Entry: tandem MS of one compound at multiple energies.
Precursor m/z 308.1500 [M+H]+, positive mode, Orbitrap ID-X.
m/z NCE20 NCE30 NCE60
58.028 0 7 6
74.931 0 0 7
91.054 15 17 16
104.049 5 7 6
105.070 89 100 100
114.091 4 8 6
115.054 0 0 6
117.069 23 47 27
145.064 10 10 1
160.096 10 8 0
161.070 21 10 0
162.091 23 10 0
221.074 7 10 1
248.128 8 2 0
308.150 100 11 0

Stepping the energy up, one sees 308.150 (C17H18N5O+) lose its lead to 105.070 (C8H9+).
What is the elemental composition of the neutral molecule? C17H17N5O
Annotated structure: CC(NC(=O)Cn1nnc(-c2ccccc2)n1)c1ccccc1
